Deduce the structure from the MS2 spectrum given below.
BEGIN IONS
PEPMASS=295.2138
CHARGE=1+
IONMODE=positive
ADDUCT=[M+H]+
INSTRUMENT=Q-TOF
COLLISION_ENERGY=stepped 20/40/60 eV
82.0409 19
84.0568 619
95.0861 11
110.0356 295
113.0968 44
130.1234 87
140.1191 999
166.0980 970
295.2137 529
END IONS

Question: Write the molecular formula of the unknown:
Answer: C15H26N4O2
Question: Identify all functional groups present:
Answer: urea; pyrazole
Question: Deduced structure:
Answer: CCCCn1nccc1NC(=O)NC(C)C1CCOCC1
